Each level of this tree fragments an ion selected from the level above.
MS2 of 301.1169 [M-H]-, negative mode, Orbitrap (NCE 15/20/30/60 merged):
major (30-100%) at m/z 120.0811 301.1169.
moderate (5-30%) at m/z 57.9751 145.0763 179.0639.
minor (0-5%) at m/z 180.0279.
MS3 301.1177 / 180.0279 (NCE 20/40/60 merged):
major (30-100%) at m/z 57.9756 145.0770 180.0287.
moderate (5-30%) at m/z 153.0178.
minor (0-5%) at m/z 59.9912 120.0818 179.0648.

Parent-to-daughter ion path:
C17H18FN2S-, minus C8H11N gives C9H7FNS-
formula: C17H19FN2S
smiles: Cc1ccc(C)c(NC(=S)NCCc2ccc(F)cc2)c1
